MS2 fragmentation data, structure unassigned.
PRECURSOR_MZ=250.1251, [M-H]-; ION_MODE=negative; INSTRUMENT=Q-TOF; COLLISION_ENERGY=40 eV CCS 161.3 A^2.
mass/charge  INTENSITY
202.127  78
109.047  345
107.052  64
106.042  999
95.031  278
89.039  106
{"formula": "C14H18FNO2", "groups": "carboxylic acid; tertiary amine; benzene ring; piperidine; aryl fluoride", "smiles": "CC1CCN(Cc2ccccc2F)C(C(=O)O)C1"}
